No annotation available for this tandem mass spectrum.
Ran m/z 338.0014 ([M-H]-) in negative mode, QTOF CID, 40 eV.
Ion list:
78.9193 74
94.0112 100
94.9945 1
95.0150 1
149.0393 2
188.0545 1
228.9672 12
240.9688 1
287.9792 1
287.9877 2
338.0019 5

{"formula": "C12H13BrF3NO2", "smiles": "O=C(NCC(CO)Cc1ccc(F)c(Br)c1)C(F)F"}
